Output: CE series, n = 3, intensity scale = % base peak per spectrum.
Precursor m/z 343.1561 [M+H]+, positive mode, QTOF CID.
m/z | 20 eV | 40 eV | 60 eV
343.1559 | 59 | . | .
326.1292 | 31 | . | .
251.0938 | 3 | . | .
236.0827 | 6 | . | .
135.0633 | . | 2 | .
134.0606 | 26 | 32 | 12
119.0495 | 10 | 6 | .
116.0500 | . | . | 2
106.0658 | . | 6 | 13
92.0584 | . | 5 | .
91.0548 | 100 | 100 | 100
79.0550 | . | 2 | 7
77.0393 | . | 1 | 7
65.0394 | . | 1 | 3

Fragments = 326.1292 C21H16N3O+, 134.0606 C8H8NO+, 119.0495 C8H7O+, 106.0658 C7H8N+, 91.0548 C7H7+
Formula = C21H18N4O
Smiles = N#Cc1ccc(N(Cc2ccccc2)Cc2cccc(C(N)=O)c2)nc1
Name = 3-{[benzyl(5-cyanopyridin-2-yl)amino]methyl}benzamide
